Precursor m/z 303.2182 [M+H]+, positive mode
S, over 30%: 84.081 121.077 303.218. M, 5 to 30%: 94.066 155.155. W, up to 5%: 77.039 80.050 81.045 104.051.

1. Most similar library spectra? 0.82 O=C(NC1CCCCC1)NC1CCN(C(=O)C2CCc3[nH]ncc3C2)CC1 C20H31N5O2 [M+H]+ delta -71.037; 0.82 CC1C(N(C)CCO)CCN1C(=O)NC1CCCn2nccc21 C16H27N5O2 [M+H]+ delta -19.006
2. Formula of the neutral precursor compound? C17H26N4O
3. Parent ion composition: C17H27N4O+
4. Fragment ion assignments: 155.155 C9H19N2+; 121.077 C7H9N2+; 94.066 C6H8N+; 84.081 C5H10N+; 77.039 C6H5+
5. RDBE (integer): 7
6. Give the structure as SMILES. O=C(C1CCc2cn[nH]c2C1)N1CCC(CN2CCCC2)C1
7. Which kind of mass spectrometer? Bruker timsTOF Pro 2
8. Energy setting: stepped 20/40/60 eV
9. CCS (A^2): 170.0
